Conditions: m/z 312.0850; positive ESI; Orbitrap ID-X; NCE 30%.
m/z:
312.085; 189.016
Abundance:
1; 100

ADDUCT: [M+H-H2O]+
NEUTRAL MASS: 329.0875
FORMULA: C15H14F3NO4
GROUPS: amide, alcohol, benzene ring, furan, trifluoromethyl
SMILES: FC(F)(F)Oc1ccc(C(=O)NCC(C)(O)c2ccco2)cc1
